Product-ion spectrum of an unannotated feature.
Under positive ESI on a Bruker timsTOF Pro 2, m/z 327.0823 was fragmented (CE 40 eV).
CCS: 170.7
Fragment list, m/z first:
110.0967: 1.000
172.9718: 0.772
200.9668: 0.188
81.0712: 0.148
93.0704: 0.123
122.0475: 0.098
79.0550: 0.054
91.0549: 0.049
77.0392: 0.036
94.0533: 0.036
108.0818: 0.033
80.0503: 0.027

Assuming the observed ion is [M+H]+, M is 327.0823 - 1.0073 = 326.0750 Da.
Allowing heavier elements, C13H19BrN4O fits at +2.5 ppm (RDBE 6).
Annotated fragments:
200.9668 C6H6BrN2O+, loss of C7H14N2
172.9718 C5H6BrN2+, loss of C8H14N2O
122.0475 C6H6N2O+, loss of C7H14BrN2
110.0967 C7H12N+, loss of C6H8BrN3O
93.0704 C7H9+, loss of C6H11BrN4O
91.0549 C7H7+, loss of C6H13BrN4O
81.0712 C6H9+, loss of C7H11BrN4O
79.0550 C6H7+, loss of C7H13BrN4O
77.0392 C6H5+, loss of C7H15BrN4O
Structure: Cn1ncc(Br)c1CC(=O)N1CC(N)C2(CCC2)C1 (C13H19BrN4O).
